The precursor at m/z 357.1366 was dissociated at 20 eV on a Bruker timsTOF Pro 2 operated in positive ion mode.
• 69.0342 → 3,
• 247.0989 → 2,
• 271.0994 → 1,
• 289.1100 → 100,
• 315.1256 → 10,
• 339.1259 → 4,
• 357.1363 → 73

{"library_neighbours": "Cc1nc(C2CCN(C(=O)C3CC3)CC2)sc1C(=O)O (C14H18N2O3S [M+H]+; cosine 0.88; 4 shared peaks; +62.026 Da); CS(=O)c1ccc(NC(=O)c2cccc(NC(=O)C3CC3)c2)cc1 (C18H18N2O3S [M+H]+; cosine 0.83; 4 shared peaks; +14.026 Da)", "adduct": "[M+H]+", "neutral_mass": "356.1285", "candidate_formulas": "C18H17FN4O3 (+2.4 ppm), C14H21F4N2O2P (+4.6 ppm), C13H18ClFN8O (+4.8 ppm), C9H20F4N4O6 (-7.2 ppm), C13H15F3N8O (-7.8 ppm); 81 CHNOPSFCl formulas within 10 ppm", "formula": "C18H17FN4O3", "smiles": "CC(=O)Nc1cc(NC(=O)c2ccnc(NC(=O)C3CC3)c2)ccc1F", "name": "2-cyclopropaneamido-N-(3-acetamido-4-fluorophenyl)pyridine-4-carboxamide"}
